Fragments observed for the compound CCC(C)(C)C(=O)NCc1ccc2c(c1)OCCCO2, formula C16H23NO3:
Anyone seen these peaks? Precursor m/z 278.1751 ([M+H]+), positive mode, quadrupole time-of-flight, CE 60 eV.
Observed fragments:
  ion at 67.0542, 0.02 <C5H7+>
  ion at 77.0386, 0.93 <C6H5+>
  ion at 79.0543, 0.27 <C6H7+>
  ion at 91.0546, 0.07 <C7H7+>
  ion at 105.0339, 0.34 <C7H5O+>
  ion at 107.0490, 0.08 <C7H7O+>
  ion at 115.0548, 0.10 <C9H7+>
  ion at 117.0695, 0.03 <C9H9+>
  ion at 123.0446, 0.45 <C7H7O2+>
  ion at 135.0445, 1.00 <C8H7O2+>
  ion at 163.0762, 0.05 <C10H11O2+>
